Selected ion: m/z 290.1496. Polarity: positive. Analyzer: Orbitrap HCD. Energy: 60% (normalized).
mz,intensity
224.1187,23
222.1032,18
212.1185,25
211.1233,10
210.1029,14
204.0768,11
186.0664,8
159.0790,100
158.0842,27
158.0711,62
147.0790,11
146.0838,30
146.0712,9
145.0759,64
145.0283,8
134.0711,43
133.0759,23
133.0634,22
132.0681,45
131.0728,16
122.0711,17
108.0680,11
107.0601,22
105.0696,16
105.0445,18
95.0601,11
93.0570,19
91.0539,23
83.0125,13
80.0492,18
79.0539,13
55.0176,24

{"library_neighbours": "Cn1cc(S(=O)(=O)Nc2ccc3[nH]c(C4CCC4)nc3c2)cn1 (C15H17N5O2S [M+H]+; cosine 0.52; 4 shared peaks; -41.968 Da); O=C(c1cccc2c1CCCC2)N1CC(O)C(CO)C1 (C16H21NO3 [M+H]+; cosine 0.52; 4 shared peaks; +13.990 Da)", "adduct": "[M+H]+", "candidate_formulas": "C15H19N3O3 (-1.1 ppm), C11H23F3NO2P (+1.6 ppm), C10H20ClN7O (+1.9 ppm), C7H21ClFN7O2 (-2.1 ppm), C8H16FN9O2 (+4.2 ppm); 12 CHNOPSFCl formulas within 5 ppm", "formula": "C15H19N3O3", "fragments": "212.1185 C13H14N3+, 159.0790 C9H9N3+, 158.0711 C9H8N3+, 134.0711 C7H8N3+, 55.0176 C3H3O+", "rdbe": "8", "groups": "methoxy, nitro, pyridine, pyrrolidine", "smiles": "COC1C2CC3CN(c4ncc(C)cc4[N+](=O)[O-])C1C3C2"}
